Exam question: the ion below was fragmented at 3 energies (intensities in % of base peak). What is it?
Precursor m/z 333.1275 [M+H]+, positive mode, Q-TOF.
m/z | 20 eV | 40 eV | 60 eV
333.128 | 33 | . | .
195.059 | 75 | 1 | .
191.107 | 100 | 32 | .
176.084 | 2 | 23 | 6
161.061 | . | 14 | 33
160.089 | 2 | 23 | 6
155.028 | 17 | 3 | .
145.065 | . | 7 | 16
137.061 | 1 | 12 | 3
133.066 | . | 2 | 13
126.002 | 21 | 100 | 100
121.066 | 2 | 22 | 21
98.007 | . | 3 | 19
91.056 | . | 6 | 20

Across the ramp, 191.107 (C12H15O2+) is the base peak at the low end and 126.002 (C5H4NOS+) at the high end.
FORMULA	C17H20N2O3S
SMILES	COc1ccc(OC)c(C2CCCN2C(=O)c2csc(C)n2)c1
